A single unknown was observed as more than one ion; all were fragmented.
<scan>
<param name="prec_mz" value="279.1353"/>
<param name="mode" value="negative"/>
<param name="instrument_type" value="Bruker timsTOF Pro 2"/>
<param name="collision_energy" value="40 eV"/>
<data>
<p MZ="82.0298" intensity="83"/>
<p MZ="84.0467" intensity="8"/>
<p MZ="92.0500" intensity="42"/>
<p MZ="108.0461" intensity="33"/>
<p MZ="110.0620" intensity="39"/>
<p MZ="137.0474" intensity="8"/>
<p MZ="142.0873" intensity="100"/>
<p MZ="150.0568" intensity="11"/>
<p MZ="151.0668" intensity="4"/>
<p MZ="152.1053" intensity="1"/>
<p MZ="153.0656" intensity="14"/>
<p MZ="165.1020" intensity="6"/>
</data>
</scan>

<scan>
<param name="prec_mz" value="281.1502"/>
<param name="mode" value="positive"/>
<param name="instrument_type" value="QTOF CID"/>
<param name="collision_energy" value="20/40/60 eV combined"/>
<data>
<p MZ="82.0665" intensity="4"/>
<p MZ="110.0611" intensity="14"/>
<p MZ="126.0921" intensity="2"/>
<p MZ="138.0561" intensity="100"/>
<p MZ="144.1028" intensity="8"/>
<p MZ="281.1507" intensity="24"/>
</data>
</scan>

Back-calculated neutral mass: 280.1426 from 279.1353 as [M-H]-; 280.1429 from 281.1502 as [M+H]+.
1. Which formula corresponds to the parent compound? C14H20N2O4
2. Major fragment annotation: from the [M-H]- precursor, 142.0873 C7H12NO2-, 110.0620 C6H8NO-, 108.0461 C6H6NO-, 92.0500 C6H6N-, 82.0298 C4H4NO-
3. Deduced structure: c1(CCC(=O)N2CCC(CC(=O)O)CC2)cc(C)on1
